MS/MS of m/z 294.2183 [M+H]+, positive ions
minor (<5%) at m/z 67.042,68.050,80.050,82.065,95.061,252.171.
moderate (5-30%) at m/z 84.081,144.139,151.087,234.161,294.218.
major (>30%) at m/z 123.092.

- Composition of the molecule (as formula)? C16H27N3O2
- Formula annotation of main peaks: 234.161 C13H20N3O+; 151.087 C8H11N2O+; 144.139 C8H18NO+; 123.092 C7H11N2+; 84.081 C5H10N+; 82.065 C5H8N+
- Which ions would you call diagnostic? 84.081 = tetrahydropyridinium (piperidine type)
- Functional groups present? amide, piperidine, pyrazole
- Structure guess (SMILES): Cc1n[nH]c(C)c1C(C)C(=O)N1CCC(OC(C)C)CC1
- What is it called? 2-(3,5-dimethyl-1H-pyrazol-4-yl)-1-[4-(propan-2-yloxy)piperidin-1-yl]propan-1-one
- Instrument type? Bruker timsTOF Pro 2
- Which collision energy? 20/40/60 eV combined
- CCS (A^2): 181.2
